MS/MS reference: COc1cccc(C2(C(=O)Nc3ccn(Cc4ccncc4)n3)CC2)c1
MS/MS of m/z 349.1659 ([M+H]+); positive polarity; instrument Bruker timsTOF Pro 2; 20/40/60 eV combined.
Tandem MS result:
TALL, 30-100%: 147.0814 331.1565 349.1666. MEDIUM, 5-30%: 91.0555 107.0503 115.0553 117.0709 132.0581 239.1064. SHORT, 0-5%: 104.0630 119.0866 175.0761 224.0829 238.0988.
